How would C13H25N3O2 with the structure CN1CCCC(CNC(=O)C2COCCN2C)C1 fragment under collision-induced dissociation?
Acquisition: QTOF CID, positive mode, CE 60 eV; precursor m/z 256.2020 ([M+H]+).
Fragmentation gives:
70.065 50 C4H8N+
71.073 4 C4H9N+
72.081 28 C4H10N+
81.070 6 C6H9+
82.067 6 C5H8N+
85.052 3 C4H7NO+
96.082 3 C6H10N+
99.066 2 C5H9NO+
100.076 100 C5H10NO+
121.076 3 C7H9N2+
